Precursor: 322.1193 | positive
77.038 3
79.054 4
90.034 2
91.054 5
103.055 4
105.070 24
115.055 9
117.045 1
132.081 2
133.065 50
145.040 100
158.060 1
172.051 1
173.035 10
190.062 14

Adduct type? [M+H]+
Monoisotopic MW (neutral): 321.1113
Formula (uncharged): C18H15N3O3
Annotated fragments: 190.062 C9H8N3O2+; 173.035 C9H5N2O2+; 145.040 C8H5N2O+; 133.065 C9H9O+; 115.055 C9H7+; 105.070 C8H9+; 91.054 C7H7+; 79.054 C6H7+
RDBE: 13
Putative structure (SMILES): [nH]1c(C(=O)NC2c3ccccc3CC2O)nc2ccccc2c1=O
What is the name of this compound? N-[(1S,2R)-2-hydroxy-2,3-dihydro-1H-inden-1-yl]-4-oxo-3,4-dihydroquinazoline-2-carboxamide
Instrument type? Bruker timsTOF Pro 2
Which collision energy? 40 eV
CCS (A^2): 179.2
